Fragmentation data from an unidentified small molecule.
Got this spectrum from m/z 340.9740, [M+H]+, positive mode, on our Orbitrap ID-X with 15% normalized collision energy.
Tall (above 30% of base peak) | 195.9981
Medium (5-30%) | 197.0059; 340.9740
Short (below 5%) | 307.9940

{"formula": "C14H10Cl2N2S2", "groups": "thioether, pyridine, aryl chloride, alkyne", "smiles": "c1cc(Cl)cnc1SCC#CCSc1ccc(Cl)cn1"}
